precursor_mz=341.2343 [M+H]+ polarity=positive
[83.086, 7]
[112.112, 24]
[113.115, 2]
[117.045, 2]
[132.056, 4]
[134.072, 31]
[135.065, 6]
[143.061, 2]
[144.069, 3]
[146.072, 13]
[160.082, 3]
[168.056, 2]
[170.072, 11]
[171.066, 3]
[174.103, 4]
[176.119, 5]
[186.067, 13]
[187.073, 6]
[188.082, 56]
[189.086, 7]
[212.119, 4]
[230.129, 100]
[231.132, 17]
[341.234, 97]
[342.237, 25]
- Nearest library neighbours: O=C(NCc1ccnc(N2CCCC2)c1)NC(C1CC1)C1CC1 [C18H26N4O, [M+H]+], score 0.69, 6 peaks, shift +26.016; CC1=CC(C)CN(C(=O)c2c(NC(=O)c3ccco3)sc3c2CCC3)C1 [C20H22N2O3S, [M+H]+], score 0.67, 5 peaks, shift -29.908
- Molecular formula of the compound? C20H28N4O
- Structure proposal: CC(C)n1ncc2ccc(NC(=O)C3CN(C4CCCCC4)C3)cc21
- Instrument: Bruker timsTOF Pro 2
- CE: 20/40/60 eV combined
- Collision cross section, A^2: 196.6
